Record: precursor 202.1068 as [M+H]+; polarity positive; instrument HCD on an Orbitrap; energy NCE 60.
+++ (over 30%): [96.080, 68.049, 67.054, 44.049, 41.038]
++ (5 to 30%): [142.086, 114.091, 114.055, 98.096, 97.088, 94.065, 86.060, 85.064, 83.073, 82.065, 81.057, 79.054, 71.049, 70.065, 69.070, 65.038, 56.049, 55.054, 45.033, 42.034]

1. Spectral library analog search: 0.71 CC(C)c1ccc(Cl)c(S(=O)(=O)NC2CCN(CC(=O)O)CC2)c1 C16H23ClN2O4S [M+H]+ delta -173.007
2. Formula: C9H15NO4
3. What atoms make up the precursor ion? C9H16NO4+
4. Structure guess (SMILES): COC1CCCCN(CC(=O)O)C1=O
